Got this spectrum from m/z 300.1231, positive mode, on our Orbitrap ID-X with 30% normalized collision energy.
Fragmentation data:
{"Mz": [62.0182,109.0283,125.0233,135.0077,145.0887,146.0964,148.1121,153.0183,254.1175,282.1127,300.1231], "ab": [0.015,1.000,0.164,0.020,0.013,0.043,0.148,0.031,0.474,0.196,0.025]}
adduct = [M+H]+
fragments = 282.1127 C17H16NO3+; 254.1175 C16H16NO2+; 148.1121 C10H14N+; 125.0233 C6H5O3+; 109.0283 C6H5O2+
neutral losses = H2O (water) to 282.1127; CH2O2 (formic acid (or H2O + CO)) to 254.1175
formula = C17H17NO4
rdbe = 10
smiles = O=C(O)Cc1occc1C(=O)N1CCc2ccccc2CC1
